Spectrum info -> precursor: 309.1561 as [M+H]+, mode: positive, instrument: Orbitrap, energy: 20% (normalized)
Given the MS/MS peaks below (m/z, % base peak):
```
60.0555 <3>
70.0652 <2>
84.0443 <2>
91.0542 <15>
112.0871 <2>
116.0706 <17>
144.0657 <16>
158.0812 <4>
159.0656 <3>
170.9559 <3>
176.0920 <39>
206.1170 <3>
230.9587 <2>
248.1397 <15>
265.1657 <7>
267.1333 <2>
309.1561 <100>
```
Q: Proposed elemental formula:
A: C14H20N4O4
Q: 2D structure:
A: NC(N)=NCCCC(NC(=O)OCc1ccccc1)C(=O)O
